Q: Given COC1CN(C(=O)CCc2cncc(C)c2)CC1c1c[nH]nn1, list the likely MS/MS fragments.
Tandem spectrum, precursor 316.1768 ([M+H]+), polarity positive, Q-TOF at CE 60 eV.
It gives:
strong (>30%): 80.050 92.050 106.065 107.073 120.081 148.076
medium (5-30%): 65.039 68.050 77.039 79.054 82.065 83.060 91.055 93.057 94.065 107.061 109.052 109.077 118.065
weak (<5%): 93.070
